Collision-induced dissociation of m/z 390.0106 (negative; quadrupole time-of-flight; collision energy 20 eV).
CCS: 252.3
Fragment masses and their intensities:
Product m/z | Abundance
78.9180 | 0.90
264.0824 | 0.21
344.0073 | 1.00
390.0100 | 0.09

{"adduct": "[M+HCOO]-", "formula": "C12H16BrN3O2S", "name": "3-[(2-bromothiophen-3-yl)methyl]-1-(1-methyl-6-oxopiperidin-3-yl)urea", "smiles": "CN1CC(NC(=O)NCc2ccsc2Br)CCC1=O"}
